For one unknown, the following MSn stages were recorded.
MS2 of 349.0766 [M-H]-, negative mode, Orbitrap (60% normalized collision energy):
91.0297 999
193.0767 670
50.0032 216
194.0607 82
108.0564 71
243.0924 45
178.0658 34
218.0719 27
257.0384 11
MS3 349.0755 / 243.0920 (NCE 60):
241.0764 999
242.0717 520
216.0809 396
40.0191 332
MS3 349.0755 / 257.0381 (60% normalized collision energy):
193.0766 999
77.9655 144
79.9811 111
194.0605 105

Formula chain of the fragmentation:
C18H13N4O2S-, minus C5H4N2 gives C13H9N2O2S-
FORMULA	C18H14N4O2S
CLASS	Biphenyls and derivatives
SMILES	N#Cc1ccc(-c2ccc(S(=O)(=O)Nc3cccc(N)n3)cc2)cc1
